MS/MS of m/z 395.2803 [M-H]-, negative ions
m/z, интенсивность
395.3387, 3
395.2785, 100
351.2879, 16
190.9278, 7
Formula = C23H40O5
Precursor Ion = C23H39O5-
Groups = carboxylic acid; alcohol
Smiles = CCC(C)CC(C)CC(CO)CC(C)C=C(C)C=C(CC(C)C(=O)O)C(=O)O
Name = Radiclonic acid
Instrument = Orbitrap ID-X
Collision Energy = NCE 20%
